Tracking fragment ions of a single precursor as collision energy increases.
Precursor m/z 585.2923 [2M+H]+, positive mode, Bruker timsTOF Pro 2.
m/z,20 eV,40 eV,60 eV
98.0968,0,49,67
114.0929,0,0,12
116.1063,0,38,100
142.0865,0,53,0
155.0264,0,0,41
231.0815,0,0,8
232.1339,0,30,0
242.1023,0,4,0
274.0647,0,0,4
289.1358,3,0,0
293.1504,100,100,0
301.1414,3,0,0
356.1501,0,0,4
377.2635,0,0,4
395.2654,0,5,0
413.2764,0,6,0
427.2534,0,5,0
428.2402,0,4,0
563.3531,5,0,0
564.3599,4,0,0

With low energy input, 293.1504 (C15H21N2O4+) is the prominent product ion; with high energy input, 116.1063 (C6H14NO+) is.
Assign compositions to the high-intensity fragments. 293.1504 C15H21N2O4+; 232.1339 C14H18NO2+; 142.0865 C7H12NO2+; 116.1063 C6H14NO+; 114.0929 C6H12NO+; 98.0968 C6H12N+
Formula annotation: C15H20N2O4
Deduced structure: CC1C(O)CCCN1C(=O)NCc1cccc(C(=O)O)c1
